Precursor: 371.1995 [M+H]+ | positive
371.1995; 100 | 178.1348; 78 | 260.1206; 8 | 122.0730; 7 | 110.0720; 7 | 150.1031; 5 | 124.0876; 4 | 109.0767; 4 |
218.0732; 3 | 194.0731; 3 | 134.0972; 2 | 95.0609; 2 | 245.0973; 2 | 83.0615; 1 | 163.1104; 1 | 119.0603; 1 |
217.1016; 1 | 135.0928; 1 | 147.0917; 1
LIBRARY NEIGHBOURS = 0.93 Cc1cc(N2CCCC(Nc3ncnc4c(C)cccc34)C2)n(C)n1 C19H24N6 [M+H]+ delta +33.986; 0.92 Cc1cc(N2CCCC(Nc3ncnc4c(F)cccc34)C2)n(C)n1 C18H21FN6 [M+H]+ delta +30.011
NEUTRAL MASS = 370.1917
CANDIDATE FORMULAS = C19H23FN6O (+1.3 ppm), C21H29F3S (-5.4 ppm), C20H32Cl2N2 (-5.5 ppm), C11H24F2N8O4 (+9.1 ppm); 59 CHNOPSFCl formulas within 10 ppm
FORMULA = C19H23FN6O
RDBE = 11
SMILES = c1(F)c(OC)ccc2c(NC3CCCN(c4cc(C)nn4C)C3)ncnc12
INSTRUMENT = Bruker timsTOF Pro 2
COLLISION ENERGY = stepped 20/40/60 eV
CCS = 187.1
